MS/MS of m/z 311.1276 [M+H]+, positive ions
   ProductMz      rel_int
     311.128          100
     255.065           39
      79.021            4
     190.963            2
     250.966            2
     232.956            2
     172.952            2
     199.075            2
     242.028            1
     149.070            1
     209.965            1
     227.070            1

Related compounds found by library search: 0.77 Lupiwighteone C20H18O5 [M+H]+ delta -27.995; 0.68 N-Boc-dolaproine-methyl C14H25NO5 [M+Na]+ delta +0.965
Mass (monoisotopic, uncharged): 310.1205
Determine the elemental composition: C19H18O4
Composition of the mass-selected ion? C19H19O4+
Write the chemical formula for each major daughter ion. 255.065 C15H11O4+
Any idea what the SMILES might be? CCCCOc1ccc(-c2cc3ccc(O)cc3oc2=O)cc1
Which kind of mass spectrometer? Orbitrap ID-X
Energy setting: NCE 20
